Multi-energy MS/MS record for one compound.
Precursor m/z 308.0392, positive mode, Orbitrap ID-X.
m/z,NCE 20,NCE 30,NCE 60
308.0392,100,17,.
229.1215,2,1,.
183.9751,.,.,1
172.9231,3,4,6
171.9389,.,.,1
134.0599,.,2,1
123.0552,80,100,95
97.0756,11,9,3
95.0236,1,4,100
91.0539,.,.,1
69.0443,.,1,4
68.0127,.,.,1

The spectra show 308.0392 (C13H15BrN3O+) as the strongest signal at low energy, with 95.0236 (C4H3N2O+) taking its place at high energy.
Q: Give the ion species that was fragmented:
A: [M+H]+
Q: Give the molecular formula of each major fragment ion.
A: 123.0552 C6H7N2O+; 97.0756 C5H9N2+; 95.0236 C4H3N2O+
Q: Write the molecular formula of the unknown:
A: C13H14BrN3O
Q: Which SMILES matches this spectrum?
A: c1c(C(=O)Nc2ccc(Br)c(C)c2)cnn1CC
